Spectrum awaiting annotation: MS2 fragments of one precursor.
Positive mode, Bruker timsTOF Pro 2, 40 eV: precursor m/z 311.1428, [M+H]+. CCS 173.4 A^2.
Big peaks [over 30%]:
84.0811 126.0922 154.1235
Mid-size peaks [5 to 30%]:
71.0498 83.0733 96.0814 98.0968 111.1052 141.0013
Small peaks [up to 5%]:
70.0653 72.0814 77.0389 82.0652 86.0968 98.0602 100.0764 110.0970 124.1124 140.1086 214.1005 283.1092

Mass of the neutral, [M+H]+ basis: 311.1428 - 1.0073 = 310.1355 Da
38 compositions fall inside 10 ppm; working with C15H22N2O3S (+1.3 ppm; RDBE 6).
Diagnostic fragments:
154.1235 C9H16NO+, loss of C6H7NO2S
126.0922 C7H12NO+, loss of C8H11NO2S
111.1052 C7H13N+, loss of C8H10NO3S
98.0968 C6H12N+, loss of C9H11NO3S
96.0814 C6H10N+, loss of C9H13NO3S
84.0811 C5H10N+, loss of C10H13NO3S; tetrahydropyridinium (piperidine type)
71.0498 C4H7O+, loss of C11H16N2O2S
Substructure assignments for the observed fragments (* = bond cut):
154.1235 *C1CCCN(C2CCOC2)C1
84.0811 *C1CCCN(*)C1
71.0498 *C1CCOC1
The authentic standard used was N-[1-(oxolan-3-yl)piperidin-3-yl]benzenesulfonamide, C15H22N2O3S, SMILES N(C1CCCN(C2CCOC2)C1)S(=O)(=O)c1ccccc1.
